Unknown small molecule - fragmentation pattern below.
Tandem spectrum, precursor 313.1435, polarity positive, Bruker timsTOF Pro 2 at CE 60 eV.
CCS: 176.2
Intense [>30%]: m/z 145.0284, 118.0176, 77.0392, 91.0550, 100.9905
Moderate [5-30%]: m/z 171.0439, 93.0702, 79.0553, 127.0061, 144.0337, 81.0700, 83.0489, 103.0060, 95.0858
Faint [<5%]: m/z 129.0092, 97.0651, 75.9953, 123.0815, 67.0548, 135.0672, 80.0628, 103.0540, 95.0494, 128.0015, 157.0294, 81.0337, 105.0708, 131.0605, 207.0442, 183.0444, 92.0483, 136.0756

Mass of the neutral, [M+H]+ basis: 313.1435 - 1.0073 = 312.1362 Da
Mass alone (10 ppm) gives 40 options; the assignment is C14H21ClN4O2, error +2.9 ppm, RDBE 6.
Peak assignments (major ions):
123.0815 C8H11O+, loss of C6H11ClN4O
97.0651 C6H9O+, loss of C8H13ClN4O
95.0858 C7H11+, loss of C7H11ClN4O2
93.0702 C7H9+, loss of C7H13ClN4O2
91.0550 C7H7+, loss of C7H15ClN4O2
83.0489 C5H7O+, loss of C9H15ClN4O
81.0700 C6H9+, loss of C8H13ClN4O2
79.0553 C6H7+, loss of C8H15ClN4O2
77.0392 C6H5+, loss of C8H17ClN4O2
Parts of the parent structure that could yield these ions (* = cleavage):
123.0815 *C1CC(*)C12CCOCC2
83.0489 *C1(*)CCOCC1
Final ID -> CCOC1CC(Nc2ncnc(N)c2Cl)C12CCOCC2 | C14H21ClN4O2
